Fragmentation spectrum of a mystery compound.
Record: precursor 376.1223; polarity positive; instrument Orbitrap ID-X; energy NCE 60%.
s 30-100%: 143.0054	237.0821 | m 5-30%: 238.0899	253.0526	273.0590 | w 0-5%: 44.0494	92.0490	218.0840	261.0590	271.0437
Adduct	[M+H]+
Neutral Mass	375.1150
Precursor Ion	C19H20ClFN3O2+
Formula	C19H19ClFN3O2
Smiles	CCOC(=O)N(C)Cc1nc2ccccc2n1Cc1c(F)cccc1Cl
